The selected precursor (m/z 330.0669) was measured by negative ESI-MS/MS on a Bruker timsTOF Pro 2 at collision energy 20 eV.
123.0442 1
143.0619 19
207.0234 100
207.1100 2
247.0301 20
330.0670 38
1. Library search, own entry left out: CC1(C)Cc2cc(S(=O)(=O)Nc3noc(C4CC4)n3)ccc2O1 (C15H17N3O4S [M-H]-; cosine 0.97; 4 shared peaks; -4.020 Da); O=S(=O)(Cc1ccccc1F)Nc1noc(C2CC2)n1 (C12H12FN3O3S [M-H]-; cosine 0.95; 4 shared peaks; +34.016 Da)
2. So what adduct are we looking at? [M-H]-
3. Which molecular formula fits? C14H13N5O3S
4. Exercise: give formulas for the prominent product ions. 207.0234 C9H7N2O2S-; 143.0619 C9H7N2-
5. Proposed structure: O=S(=O)(Nc1noc(C2CC2)n1)c1cnn(-c2ccccc2)c1
